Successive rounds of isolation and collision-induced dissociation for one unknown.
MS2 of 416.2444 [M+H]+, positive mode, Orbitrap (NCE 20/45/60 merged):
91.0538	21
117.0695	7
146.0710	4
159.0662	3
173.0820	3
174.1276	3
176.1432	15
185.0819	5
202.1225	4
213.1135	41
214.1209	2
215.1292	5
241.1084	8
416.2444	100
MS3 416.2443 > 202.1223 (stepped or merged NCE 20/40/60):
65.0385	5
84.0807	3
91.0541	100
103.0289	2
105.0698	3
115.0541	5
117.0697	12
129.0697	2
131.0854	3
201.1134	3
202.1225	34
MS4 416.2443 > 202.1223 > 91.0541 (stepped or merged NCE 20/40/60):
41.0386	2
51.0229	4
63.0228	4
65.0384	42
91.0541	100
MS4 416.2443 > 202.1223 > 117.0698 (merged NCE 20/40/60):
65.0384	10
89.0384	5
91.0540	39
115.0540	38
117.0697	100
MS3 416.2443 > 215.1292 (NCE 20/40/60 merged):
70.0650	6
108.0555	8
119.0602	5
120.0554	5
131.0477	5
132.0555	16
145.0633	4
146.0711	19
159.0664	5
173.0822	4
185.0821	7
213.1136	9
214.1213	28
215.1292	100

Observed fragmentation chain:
C25H30N5O+ -(C12H14N4)-> C13H16NO+ -(C6H9NO)-> C7H7+
C25H30N5O+ -(C12H14N4)-> C13H16NO+ -(C4H7NO)-> C9H9+
C25H30N5O+ -(C13H15NO)-> C12H15N4+
FORMULA: C25H29N5O
SMILES: O=C(C1CCCN(c2cnc3nccnc3c2)C1)N1CCC(Cc2ccccc2)CC1
NAME: 3-(4-BENZYLPIPERIDINE-1-CARBONYL)-1-{PYRIDO[2,3-B]PYRAZIN-7-YL}PIPERIDINE
